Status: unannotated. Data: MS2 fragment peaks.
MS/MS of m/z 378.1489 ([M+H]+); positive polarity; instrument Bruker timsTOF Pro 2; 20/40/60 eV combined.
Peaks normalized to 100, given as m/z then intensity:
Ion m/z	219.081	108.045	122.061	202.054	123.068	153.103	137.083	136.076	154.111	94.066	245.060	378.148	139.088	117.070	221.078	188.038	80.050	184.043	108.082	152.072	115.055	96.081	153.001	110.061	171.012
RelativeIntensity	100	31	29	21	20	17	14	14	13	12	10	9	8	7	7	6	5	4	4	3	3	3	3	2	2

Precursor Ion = C18H24N3O4S+
Formula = C18H23N3O4S
Groups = amide, urea, benzene ring
Smiles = CNC(=O)C1CCS(=O)(=O)C12CN(C(=O)NC1Cc3ccccc3C1)C2
